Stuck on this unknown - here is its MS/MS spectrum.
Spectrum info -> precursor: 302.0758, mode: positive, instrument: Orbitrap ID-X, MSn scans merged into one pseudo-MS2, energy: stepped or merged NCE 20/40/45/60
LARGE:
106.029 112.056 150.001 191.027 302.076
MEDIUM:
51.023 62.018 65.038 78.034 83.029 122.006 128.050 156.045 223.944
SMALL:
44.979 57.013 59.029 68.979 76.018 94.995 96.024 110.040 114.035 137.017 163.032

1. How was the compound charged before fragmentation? [M+H]+
2. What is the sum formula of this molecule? C15H12FN3OS
3. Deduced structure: Cc1nc2cc(NC(=O)c3ncc(F)cc3C)ccc2s1
